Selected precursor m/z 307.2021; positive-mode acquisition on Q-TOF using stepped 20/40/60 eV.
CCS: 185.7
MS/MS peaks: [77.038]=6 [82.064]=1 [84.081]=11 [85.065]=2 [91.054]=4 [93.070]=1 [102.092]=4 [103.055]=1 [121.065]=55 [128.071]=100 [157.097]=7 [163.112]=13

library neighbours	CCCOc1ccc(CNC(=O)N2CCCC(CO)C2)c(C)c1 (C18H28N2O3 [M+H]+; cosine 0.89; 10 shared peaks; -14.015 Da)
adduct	[M+H]+
formula	C17H26N2O3
diagnostic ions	91.054 = benzyl/tropylium; 77.038 = phenyl
smiles	CCCOc1ccc(CNC(=O)N2CCCC2CO)c(C)c1
